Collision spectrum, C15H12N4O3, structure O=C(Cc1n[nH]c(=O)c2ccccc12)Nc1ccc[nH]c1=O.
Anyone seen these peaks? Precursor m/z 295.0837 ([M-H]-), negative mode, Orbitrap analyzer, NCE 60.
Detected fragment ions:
109.0405,1.00 C5H5N2O-
135.0199,0.12 C6H3N2O2-
185.0357,0.07 C10H5N2O2-
41.9981,0.05 CNO-
65.9981,0.05
101.0394,0.04
102.0347,0.03
159.0563,0.02 C9H7N2O-
